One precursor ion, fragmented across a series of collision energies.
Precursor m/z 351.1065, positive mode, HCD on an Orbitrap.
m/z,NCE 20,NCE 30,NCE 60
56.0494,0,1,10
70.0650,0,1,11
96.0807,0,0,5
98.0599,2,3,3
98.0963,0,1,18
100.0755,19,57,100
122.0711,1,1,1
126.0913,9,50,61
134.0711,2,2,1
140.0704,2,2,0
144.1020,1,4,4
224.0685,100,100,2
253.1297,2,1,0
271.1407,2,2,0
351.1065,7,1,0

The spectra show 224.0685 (C7H15NO5P+) as the strongest signal at low energy, with 100.0755 (C5H10NO+) taking its place at high energy.
1. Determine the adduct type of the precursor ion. [M+H]+
2. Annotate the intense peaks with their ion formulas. 224.0685 C7H15NO5P+; 126.0913 C7H12NO+; 100.0755 C5H10NO+; 98.0963 C6H12N+; 70.0650 C4H8N+; 56.0494 C3H6N+
3. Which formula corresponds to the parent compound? C11H19N4O7P
4. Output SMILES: Cc1ncc([N+](=O)[O-])n1CC(CN1CCOCC1)OP(=O)(O)O
5. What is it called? Dextrorotation nimorazole phosphate ester
